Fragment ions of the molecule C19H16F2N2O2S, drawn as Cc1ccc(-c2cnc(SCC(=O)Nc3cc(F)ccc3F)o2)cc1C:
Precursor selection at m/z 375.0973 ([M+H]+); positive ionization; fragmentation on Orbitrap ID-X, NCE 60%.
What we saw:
{"mz": [91.0539, 116.0618, 124.0225, 129.0696, 131.0853, 133.0646, 176.0529], "rel": [13, 7, 2, 4, 100, 7, 8], "annotation": ["C7H7+", "", "", "", "", "", "C10H10NS+"]}
